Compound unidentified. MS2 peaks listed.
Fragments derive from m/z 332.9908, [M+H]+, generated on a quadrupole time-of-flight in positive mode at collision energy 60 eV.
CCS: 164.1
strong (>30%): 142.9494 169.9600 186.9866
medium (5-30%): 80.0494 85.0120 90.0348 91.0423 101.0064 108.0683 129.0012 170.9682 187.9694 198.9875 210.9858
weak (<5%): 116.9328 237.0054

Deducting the [M+H]+ adduct from the precursor gives 332.9908 - 1.0073 = 331.9835 Da.
The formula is C11H13BrN2O3S (+1.5 ppm, RDBE 6).
Subformula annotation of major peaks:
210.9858 C8H8BrN2+, loss of C3H6O3S
186.9866 C6H8BrN2+, loss of C5H6O3S
170.9682 C6H6BrN+, loss of C5H8NO3S
169.9600 C6H5BrN+, loss of C5H9NO3S
129.0012 C5H5O2S+, loss of C6H9BrN2O
108.0683 C6H8N2+, loss of C5H6BrO3S
91.0423 C6H5N+, loss of C5H9BrNO3S
90.0348 C6H4N+, loss of C5H10BrNO3S
85.0120 C4H5S+, loss of C7H9BrN2O3
Substructures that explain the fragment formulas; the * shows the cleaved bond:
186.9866 *Nc1ccc(Br)c(C)n1
170.9682 *c1ccc(Br)c(C)n1
169.9600 *c1ccc(Br)c(C)n1
108.0683 *Nc1ccc(*)c(C)n1
The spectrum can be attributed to N-(5-bromo-6-methylpyridin-2-yl)-1,1-dioxo-1lambda6-thiolane-3-carboxamide, C11H13BrN2O3S, Cc1nc(NC(=O)C2CCS(=O)(=O)C2)ccc1Br.
